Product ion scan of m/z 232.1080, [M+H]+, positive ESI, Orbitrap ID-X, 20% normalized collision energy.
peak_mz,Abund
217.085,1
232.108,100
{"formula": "C12H13N3O2", "precursor_ion": "C12H14N3O2+", "groups": "carboxylic acid; pyridine; pyrazole", "smiles": "Cc1nn(C)c2nc(C3CC3)cc(C(=O)O)c12"}
